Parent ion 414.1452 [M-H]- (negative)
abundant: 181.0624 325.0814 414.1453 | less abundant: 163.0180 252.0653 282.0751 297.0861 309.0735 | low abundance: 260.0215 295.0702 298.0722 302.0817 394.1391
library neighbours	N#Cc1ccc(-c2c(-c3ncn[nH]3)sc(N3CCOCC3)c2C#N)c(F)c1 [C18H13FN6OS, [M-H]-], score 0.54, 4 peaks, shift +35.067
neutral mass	415.1519
formula	C19H21F4N3O3
precursor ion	C19H20F4N3O3-
fragments	394.1391 C19H19F3N3O3-; 297.0861 C14H12F3N2O2-; 282.0751 C14H11F3NO2-; 163.0180 C7H3F4-
smiles	CC(C)c1noc(C(NC(=O)c2cc(C(F)(F)F)ccc2F)C2CCOCC2)n1
instrument	Bruker timsTOF Pro 2
collision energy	20 eV
ccs	199.1
